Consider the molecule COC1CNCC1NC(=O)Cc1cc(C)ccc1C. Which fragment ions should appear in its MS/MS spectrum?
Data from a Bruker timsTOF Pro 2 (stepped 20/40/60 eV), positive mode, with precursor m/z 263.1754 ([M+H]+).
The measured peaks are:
STRONG:
68.050 [C4H6N+] / 117.103 [C5H13N2O+] / 119.086 [C9H11+] / 263.176 [C15H23N2O2+]
MEDIUM:
77.039 [C6H5+] / 91.055 [C7H7+] / 100.077 [C5H10NO+] / 103.055 [C8H7+] / 104.063 [C8H8+] / 117.071 [C9H9+] / 164.108 [C10H14NO+] / 231.150 [C14H19N2O+]
WEAK:
79.055 / 85.076 [C4H9N2+] / 115.055 [C9H7+]
